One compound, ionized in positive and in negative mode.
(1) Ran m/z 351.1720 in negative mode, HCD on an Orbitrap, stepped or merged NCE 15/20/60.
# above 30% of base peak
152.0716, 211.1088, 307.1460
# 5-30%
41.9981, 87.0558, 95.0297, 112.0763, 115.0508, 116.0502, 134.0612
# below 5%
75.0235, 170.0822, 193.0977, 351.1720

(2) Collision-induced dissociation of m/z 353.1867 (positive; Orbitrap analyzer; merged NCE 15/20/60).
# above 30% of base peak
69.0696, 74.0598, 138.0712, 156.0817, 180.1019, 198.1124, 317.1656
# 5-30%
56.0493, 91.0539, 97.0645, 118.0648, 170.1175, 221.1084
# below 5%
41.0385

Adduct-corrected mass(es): 352.1793 from 351.1720 as [M-H]-, 352.1794 from 353.1867 as [M+H]+.
Formula	C18H25FN2O4
Fragments	from the [M+H]+ precursor, 198.1124 C10H16NO3+; 156.0817 C8H11FNO+; 138.0712 C8H9FN+; 74.0598 C3H8NO+; 69.0696 C5H9+
Smiles	CC(O)C(NC(=O)C1CCCC1)C(=O)NCC(O)c1ccccc1F
